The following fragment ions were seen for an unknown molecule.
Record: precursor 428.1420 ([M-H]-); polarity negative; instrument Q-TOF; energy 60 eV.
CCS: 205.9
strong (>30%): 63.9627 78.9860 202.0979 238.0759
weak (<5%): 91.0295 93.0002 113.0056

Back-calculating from [M-H]-, 428.1420 + 1.0073 yields a neutral mass of 429.1493 Da.
Accurate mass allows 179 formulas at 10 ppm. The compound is C19H28ClN3O4S (+0.9 ppm, 7 rings plus double bonds).
Which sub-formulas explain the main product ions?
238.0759 C11H13ClN3O-, loss of C8H14O3S
202.0979 C11H12N3O-, loss of C8H15ClO3S
78.9860 CH3O2S-, loss of C18H24ClN3O2
63.9627 O2S-, loss of C19H27ClN3O2
Q: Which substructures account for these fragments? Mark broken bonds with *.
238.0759 *Nc1ncc(C(=O)N2CCCCC2)cc1Cl
202.0979 *Nc1ncc(C(=O)N2CCCCC2)cc1*
78.9860 *S(C)(=O)=O
The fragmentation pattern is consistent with C1CCCCN1C(=O)c1cnc(NCC2(CS(C)(=O)=O)CCOCC2)c(Cl)c1, formula C19H28ClN3O4S.
